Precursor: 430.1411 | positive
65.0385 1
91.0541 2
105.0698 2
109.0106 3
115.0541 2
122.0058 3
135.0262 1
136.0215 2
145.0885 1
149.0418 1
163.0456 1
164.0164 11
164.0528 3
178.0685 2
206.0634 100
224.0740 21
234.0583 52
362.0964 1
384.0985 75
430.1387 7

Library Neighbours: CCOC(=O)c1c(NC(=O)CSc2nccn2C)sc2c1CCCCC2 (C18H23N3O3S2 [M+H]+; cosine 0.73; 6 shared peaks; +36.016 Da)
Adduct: [M+H]+
Formula: C19H22F3N3O3S
Precursor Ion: C19H23F3N3O3S+
Fragments: 384.0985 C17H17F3N3O2S+, 234.0583 C12H12NO2S+, 224.0740 C11H14NO2S+, 206.0634 C11H12NOS+, 164.0164 C8H6NOS+
Groups: ester; amide; thiophene; pyrazole; trifluoromethyl
Smiles: CCOC(=O)c1c(NC(=O)Cn2nc(C(F)(F)F)cc2C)sc2c1CCC(C)C2
Instrument: Orbitrap ID-X, MSn scans merged into one pseudo-MS2
Collision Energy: stepped or merged NCE 15/20/40/60
